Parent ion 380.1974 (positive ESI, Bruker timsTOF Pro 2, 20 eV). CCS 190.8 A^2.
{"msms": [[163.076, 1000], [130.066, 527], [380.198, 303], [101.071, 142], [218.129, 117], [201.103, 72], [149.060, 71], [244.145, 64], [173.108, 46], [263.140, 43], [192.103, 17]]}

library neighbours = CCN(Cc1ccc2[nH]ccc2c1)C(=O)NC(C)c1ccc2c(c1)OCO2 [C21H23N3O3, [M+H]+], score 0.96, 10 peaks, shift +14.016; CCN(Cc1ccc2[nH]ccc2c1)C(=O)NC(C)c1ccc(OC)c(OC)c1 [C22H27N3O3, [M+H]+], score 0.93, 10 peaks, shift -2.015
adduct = [M+H]+
neutral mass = 379.1896
formula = C22H25N3O3
fragments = 163.076 C10H11O2+; 130.066 C9H8N+; 101.071 C4H9N2O+
smiles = c1cc(CN(CC)C(=O)NC(C)c2ccc3c(c2)OCCO3)cc2cc[nH]c12
